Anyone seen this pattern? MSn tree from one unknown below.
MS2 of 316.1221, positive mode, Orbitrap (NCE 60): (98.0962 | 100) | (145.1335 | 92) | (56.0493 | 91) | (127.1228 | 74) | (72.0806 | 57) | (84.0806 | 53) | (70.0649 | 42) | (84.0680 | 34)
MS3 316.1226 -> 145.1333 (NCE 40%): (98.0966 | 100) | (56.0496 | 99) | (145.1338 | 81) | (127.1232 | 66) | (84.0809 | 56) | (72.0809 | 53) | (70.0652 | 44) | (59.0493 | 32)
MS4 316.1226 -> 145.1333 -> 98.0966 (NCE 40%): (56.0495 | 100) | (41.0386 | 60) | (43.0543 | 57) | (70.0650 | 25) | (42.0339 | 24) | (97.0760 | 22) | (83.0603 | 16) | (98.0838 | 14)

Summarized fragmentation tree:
C14H20ClFN3O2+ -(C7H3ClFNO)-> C7H17N2O+ -(CH5NO)-> C6H12N+
{"adduct": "[M+H]+", "formula": "C14H19ClFN3O2", "smiles": "c1c(Cl)cc(F)cc1NC(=O)N1CCN(CC(C)O)CC1"}
